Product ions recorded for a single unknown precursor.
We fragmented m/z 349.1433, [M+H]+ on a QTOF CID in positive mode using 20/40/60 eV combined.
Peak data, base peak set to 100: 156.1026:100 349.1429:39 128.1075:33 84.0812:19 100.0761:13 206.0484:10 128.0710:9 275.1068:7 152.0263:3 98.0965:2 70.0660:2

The [M+H]+ assignment implies a neutral mass of 349.1433 - 1.0073 = 348.1360 Da.
83 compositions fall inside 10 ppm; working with C17H21ClN4O2 (+2.1 ppm; RDBE 9).
The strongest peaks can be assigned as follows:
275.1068 C14H16ClN4+, loss of C3H6O2
206.0484 C10H9ClN3+, loss of C7H13NO2
156.1026 C8H14NO2+, loss of C9H8ClN3
128.1075 C7H14NO+, loss of C10H8ClN3O
128.0710 C6H10NO2+, loss of C11H12ClN3
100.0761 C5H10NO+, loss of C12H12ClN3O
84.0812 C5H10N+, loss of C12H12ClN3O2
Conclusion: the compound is CCOC(=O)C1CCCN1Cc1nnc(-c2ccc(Cl)cc2)n1C, formula C17H21ClN4O2.
No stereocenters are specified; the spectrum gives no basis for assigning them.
